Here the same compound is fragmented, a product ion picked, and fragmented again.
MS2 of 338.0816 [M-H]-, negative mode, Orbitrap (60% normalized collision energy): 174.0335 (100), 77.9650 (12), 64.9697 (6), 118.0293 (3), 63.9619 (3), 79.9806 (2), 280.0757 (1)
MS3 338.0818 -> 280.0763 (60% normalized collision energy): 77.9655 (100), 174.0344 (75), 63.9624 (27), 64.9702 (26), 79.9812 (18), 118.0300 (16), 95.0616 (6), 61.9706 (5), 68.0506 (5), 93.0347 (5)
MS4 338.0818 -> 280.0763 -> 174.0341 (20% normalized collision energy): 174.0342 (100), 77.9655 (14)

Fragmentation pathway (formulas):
C14H16N3O5S- -(C2H2O2)-> C12H14N3O3S- -(C7H6O)-> C5H8N3O2S-
{"formula": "C14H17N3O5S", "smiles": "Cc1cnn(C)c1S(=O)(=O)NCc1cccc(OCC(=O)O)c1"}
